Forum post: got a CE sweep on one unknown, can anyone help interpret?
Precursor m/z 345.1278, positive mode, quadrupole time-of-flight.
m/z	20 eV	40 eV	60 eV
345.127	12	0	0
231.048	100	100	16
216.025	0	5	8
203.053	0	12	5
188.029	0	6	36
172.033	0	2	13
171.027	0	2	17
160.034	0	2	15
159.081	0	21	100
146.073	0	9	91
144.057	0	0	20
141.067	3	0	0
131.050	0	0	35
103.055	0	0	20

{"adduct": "[M+H]+", "formula": "C18H20N2O3S", "smiles": "CNC(=O)C1CN(C(=O)c2cc(-c3ccc(OC)cc3)c(C)s2)C1"}
